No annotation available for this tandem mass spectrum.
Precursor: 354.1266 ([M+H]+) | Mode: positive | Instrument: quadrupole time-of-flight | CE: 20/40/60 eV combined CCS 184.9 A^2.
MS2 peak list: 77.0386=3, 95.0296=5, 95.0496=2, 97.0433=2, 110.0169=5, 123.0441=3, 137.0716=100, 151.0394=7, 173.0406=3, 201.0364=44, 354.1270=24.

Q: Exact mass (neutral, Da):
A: 353.1187
Q: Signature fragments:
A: 77.0386 = phenyl
Q: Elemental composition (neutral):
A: C16H17F2N3O4
Q: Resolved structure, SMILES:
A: COc1ccc(C(=O)NCc2cc3n(n2)CCCO3)cc1OC(F)F
